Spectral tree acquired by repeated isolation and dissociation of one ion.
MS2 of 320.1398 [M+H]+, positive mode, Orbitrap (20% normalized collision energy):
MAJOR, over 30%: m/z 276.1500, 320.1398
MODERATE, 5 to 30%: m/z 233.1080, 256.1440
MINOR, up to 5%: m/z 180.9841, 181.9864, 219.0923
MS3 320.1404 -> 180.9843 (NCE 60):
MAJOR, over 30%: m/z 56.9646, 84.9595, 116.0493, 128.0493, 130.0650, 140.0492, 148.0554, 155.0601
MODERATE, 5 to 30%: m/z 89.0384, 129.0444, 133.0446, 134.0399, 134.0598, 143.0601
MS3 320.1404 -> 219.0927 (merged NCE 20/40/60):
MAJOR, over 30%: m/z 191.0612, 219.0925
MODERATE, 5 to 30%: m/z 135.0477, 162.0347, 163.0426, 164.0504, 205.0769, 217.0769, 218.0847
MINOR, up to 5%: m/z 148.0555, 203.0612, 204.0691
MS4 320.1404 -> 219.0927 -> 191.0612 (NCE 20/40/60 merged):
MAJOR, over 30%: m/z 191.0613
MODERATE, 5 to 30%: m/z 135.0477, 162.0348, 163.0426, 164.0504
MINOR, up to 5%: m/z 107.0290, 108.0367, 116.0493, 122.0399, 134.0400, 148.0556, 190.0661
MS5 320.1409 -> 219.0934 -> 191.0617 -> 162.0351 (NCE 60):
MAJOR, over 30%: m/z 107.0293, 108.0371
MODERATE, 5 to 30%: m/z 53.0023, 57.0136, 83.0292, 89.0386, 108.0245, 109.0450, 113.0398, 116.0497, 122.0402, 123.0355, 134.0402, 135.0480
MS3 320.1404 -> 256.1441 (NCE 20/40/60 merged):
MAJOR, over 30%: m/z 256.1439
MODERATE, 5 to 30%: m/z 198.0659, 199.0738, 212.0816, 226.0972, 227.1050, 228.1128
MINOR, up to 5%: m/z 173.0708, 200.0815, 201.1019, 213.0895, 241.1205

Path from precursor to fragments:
C16H19FN3O3+ -(C4H7NO2)-> C12H12FN2O+ -(C2H4)-> C10H8FN2O+ -(CH3N)-> C9H5FNO+
C16H19FN3O3+ -(CHFO2)-> C15H18N3O+
formula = C16H18FN3O3
class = Organoheterocyclic compounds > Quinolines and derivatives > Quinoline carboxylic acids
smiles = CCn1cc(C(=O)O)c(=O)c2cc(F)c(N3CCNCC3)cc21
name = norfloxacin
